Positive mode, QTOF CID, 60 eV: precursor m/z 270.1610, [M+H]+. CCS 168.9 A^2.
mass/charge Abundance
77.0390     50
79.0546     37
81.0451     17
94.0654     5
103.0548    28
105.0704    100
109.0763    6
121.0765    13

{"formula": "C16H19N3O", "smiles": "Cc1cccc(CNC(=O)C2CCc3cncn3C2)c1"}
